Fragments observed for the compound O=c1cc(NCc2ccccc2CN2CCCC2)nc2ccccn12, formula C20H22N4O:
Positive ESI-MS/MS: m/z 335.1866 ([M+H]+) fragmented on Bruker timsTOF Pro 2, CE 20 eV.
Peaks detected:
# intense (>30%)
174.1284 [C12H16N+]	264.1135 [C16H14N3O+]	335.1870 [C20H23N4O+]
# moderate (5-30%)
105.0705 [C8H9+]
# faint (<5%)
118.0658 [C8H8N+]
Collision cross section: 178.0
